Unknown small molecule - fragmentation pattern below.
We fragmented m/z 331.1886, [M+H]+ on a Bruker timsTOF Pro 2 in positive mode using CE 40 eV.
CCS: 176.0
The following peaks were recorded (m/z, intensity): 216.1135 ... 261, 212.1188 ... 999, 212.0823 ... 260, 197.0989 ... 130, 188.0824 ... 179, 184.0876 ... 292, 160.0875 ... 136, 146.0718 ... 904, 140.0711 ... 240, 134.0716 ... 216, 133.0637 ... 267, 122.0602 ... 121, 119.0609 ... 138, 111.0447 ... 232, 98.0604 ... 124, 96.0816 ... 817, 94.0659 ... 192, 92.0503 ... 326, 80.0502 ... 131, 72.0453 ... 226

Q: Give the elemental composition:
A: C16H22N6O2
Q: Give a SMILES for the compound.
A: CN(C)C(=O)CC1(O)CCCN(c2nnnn2-c2ccccc2)C1
Q: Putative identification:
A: 2-[3-hydroxy-1-(1-phenyl-1H-1,2,3,4-tetrazol-5-yl)piperidin-3-yl]-N,N-dimethylacetamide
